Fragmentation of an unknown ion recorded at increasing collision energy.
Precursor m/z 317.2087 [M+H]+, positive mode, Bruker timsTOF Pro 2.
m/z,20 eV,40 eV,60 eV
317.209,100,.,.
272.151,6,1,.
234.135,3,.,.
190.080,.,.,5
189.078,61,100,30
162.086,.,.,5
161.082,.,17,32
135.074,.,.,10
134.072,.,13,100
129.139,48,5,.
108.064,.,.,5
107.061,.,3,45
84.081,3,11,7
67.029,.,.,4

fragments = 189.078 C9H9N4O+, 161.082 C8H9N4+, 129.139 C7H17N2+, 107.061 C6H7N2+, 84.081 C5H10N+
formula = C16H24N6O
smiles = Cc1cc(C)n2nc(CC(=O)N3CCC(N(C)C)CC3)nc2n1
